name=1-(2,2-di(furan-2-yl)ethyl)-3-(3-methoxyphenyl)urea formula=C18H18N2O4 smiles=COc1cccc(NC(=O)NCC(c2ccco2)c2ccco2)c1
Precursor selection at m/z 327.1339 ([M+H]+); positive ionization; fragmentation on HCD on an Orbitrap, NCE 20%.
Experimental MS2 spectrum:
- 81.033 : 0.03 [C5H5O+]
- 93.033 : 0.04 [C6H5O+]
- 110.060 : 0.20 [C6H8NO+]
- 124.075 : 0.03 [C7H10NO+]
- 133.064 : 0.02 [C9H9O+]
- 149.059 : 0.08 [C9H9O2+]
- 161.059 : 1.00 [C10H9O2+]
- 167.081 : 0.28 [C8H11N2O2+]
- 178.086 : 0.04 [C10H12NO2+]
- 179.081 : 0.14 [C9H11N2O2+]
- 259.108 : 0.03 [C14H15N2O3+]
